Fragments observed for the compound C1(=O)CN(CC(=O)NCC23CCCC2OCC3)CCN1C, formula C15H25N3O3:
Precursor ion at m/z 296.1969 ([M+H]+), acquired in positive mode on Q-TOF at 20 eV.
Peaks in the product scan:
Product m/z	Relative intensity (%)
296.1975	100.0
268.2031	52.4
225.1609	3.9
184.1091	7.2
172.1089	4.6
127.0876	27.7
99.0928	5.9
